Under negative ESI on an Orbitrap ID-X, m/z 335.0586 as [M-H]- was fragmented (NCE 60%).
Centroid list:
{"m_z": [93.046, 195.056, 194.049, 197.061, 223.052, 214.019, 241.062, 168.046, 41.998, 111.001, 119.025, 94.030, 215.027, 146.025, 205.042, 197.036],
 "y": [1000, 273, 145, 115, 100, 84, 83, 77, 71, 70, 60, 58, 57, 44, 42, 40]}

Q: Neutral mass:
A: 336.0666
Q: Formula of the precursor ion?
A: C19H12ClN2O2-
Q: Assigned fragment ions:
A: 223.052 C13H7N2O2-; 195.056 C12H7N2O-; 93.046 C5H5N2-
Q: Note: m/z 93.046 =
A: C5H5N2-
Q: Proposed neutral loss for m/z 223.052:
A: C6H5Cl
Q: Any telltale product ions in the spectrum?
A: 41.998 = cyanate
Q: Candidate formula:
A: C19H13ClN2O2
Q: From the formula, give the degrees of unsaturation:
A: 14
Q: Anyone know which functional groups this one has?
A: amide; ketone; benzene ring; pyridine; aryl chloride
Q: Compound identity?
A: 2-(4-chlorobenzoyl)-N-(pyridin-4-yl)benzamide
Q: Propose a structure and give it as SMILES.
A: O=C(Nc1ccncc1)c1ccccc1C(=O)c1ccc(Cl)cc1
